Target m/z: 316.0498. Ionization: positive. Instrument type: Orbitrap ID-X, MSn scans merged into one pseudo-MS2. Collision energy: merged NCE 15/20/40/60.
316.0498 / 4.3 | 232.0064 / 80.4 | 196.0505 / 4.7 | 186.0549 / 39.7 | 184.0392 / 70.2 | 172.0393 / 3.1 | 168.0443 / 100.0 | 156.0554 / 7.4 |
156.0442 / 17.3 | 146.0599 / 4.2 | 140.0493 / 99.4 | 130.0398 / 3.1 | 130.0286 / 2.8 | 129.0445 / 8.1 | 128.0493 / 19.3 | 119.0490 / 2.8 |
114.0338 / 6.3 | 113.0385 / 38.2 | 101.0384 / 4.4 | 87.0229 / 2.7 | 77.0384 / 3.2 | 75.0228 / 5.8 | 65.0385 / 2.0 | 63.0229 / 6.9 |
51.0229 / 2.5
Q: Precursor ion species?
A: [M+H]+
Q: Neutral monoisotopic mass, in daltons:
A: 315.0426
Q: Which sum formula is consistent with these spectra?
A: C13H9N5O3S
Q: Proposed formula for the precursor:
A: C13H10N5O3S+
Q: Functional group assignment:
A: lactam, sulfonamide, benzene ring
Q: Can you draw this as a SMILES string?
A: O=C1Nc2ccc(S(=O)(=O)Nc3ncn[nH]3)c3cccc1c23
